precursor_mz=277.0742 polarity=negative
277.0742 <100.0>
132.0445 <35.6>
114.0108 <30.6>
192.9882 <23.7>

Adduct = [M-H]-
Formula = C14H15ClN2O2
Groups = amide; alcohol; benzene ring; aryl chloride
Smiles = Cn1cc(Cl)cc1C(=O)Nc1ccc(CCO)cc1
Name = 4-chloro-N-[4-(2-hydroxyethyl)phenyl]-1-methyl-1H-pyrrole-2-carboxamide
Instrument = Orbitrap ID-X
Collision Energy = merged NCE 20/45/60
